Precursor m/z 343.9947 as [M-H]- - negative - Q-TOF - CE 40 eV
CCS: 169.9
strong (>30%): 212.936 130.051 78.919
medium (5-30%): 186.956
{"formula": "C13H13BrFNO4", "fragments": "212.936 C8H3BrFO-, 130.051 C5H8NO3-, 78.919 Br-", "smiles": "O=C(O)C1COCCN1C(=O)Cc1ccc(F)c(Br)c1"}
